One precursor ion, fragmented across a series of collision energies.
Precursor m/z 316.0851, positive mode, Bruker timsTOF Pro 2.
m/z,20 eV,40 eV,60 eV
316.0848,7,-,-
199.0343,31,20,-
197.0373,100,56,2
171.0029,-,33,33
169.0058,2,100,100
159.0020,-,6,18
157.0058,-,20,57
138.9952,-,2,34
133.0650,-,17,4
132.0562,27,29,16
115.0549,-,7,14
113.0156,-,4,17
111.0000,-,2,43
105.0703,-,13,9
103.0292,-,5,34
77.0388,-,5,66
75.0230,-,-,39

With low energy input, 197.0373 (C10H10ClO2+) is the prominent product ion; with high energy input, 169.0058 (C8H6ClO2+) is.
adduct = [M+H]+
formula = C16H14ClN3O2
smiles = N#Cc1ccc(NCc2cc(Cl)c3c(c2)OCCCO3)nc1
